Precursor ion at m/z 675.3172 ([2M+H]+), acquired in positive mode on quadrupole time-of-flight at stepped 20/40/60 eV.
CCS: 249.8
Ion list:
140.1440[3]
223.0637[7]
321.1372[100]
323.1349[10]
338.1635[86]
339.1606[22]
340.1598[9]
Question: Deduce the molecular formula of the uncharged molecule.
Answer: C17H24ClN3O2
Question: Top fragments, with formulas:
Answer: 338.1635 C17H25ClN3O2+, 321.1372 C17H22ClN2O2+, 223.0637 C11H12ClN2O+, 140.1440 C9H18N+
Question: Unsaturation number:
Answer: 7
Question: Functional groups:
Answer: amide, lactam, aniline nitrogen, benzene ring, aryl chloride
Question: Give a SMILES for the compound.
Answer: CC(C)(C)CN1CCCC(Nc2ccc(Cl)c(C(N)=O)c2)C1=O
